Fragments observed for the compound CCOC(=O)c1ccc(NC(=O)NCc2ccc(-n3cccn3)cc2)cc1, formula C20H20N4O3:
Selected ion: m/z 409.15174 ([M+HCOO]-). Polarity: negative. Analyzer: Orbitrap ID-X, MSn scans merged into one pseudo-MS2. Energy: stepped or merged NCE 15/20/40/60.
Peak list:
30-100%: 164.07155; 91.04260; 363.14463; 135.03253 | 5-30%: 136.04036; 92.05045 | 0-5%: 44.99787
